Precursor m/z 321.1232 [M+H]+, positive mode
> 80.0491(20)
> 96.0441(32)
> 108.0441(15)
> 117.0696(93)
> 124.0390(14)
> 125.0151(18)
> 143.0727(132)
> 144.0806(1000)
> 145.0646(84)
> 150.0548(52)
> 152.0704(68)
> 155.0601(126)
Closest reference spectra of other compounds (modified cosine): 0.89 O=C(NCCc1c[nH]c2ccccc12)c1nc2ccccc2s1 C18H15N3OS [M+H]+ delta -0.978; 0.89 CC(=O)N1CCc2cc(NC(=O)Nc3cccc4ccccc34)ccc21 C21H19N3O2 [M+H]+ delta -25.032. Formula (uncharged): C19H16N2O3. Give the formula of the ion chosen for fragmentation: C19H17N2O3+. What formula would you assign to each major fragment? 155.0601 C10H7N2+; 152.0704 C8H10NO2+; 150.0548 C8H8NO2+; 144.0806 C10H10N+; 143.0727 C10H9N+; 96.0441 C5H6NO+. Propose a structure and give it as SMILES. c1cc(NC(=O)Nc2cccc3ccccc23)cc2c1OCCO2. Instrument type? Orbitrap ID-X. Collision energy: NCE 60%.
